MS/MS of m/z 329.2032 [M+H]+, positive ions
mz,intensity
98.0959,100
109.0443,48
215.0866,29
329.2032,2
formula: C20H25FN2O
fragments: 215.0866 C14H12FO+, 109.0443 C7H6F+, 98.0959 C6H12N+
diagnostic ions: 109.0443 = fluorobenzyl
smiles: Fc1ccccc1COc1ccccc1CNCC1CCNCC1
instrument: Orbitrap ID-X
collision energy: NCE 30%
